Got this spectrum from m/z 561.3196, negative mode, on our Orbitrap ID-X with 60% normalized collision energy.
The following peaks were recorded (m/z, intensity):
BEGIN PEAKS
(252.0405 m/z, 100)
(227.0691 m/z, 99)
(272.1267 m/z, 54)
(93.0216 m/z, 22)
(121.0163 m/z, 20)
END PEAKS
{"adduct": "[M-H]-", "neutral_mass": "562.3268", "candidate_formulas": "C31H42N6O4 (+0.2 ppm), C32H43FN6S (+2.6 ppm), C21H40F6N10O (-3.9 ppm), C27H47F5O6 (-4.3 ppm); 122 CHNOPSFCl formulas within 5 ppm", "formula": "C31H42N6O4", "groups": "amide, tertiary amine, urea, benzene ring, pyridine, piperidine", "smiles": "CCN1C(C)(C)CC(Oc2ccc(C(=O)Nc3ccc(NC(=O)Nc4cc(C(C)(C)C)on4)cc3)nc2)CC1(C)C"}
